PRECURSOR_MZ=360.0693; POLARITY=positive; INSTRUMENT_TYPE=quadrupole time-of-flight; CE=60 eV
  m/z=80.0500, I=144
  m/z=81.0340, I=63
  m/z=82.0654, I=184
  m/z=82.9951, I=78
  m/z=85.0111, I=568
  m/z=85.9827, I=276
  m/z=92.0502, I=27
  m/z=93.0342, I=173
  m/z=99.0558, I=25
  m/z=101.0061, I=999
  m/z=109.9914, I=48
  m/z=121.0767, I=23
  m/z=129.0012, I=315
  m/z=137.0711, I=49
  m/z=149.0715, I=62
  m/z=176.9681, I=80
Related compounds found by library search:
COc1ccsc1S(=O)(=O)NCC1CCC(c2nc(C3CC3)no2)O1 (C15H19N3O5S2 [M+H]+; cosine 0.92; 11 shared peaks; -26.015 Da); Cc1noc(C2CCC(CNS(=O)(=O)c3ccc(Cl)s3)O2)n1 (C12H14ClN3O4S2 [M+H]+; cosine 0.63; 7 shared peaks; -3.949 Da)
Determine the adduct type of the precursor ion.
[M+H]+
Which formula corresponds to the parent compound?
C13H17N3O5S2
Write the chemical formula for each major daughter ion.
101.0061 C4H5OS+, 85.0111 C4H5S+, 82.0654 C5H8N+
Report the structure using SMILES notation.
COc1ccsc1S(=O)(=O)NCC1CCC(c2nc(C)no2)O1
